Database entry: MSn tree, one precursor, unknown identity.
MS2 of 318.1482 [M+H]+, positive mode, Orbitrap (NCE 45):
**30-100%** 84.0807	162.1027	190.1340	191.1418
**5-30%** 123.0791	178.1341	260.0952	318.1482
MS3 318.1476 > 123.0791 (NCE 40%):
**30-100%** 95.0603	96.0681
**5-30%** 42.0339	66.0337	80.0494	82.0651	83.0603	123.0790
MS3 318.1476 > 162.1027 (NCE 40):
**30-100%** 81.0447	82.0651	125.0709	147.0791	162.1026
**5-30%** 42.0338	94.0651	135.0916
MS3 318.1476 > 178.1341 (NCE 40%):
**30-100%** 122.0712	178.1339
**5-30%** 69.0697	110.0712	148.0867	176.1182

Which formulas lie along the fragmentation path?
C16H21ClN5+ -(C10H12ClN2)-> C6H9N3+
C16H21ClN5+ -(C7H9ClN2)-> C9H12N3+
C16H21ClN5+ -(C6H5ClN2)-> C10H16N3+
{"formula": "C16H20ClN5", "smiles": "Cc1cc(CNc2ccc(Cl)cn2)nc(N2CCCCC2)n1"}
